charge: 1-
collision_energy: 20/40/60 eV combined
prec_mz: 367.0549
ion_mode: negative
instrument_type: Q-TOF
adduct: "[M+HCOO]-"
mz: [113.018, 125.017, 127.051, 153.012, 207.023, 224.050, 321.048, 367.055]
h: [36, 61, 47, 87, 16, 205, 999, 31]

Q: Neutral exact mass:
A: 322.0558
Q: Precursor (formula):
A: C14H15N4O4S2-
Q: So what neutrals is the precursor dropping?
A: CH2O2 (formic acid from the adduct) to 321.048
Q: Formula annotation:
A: C13H14N4O2S2
Q: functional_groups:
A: amide, thiazole
Q: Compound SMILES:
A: O=C(NCc1cscn1)C1CC1C(=O)NCc1cscn1
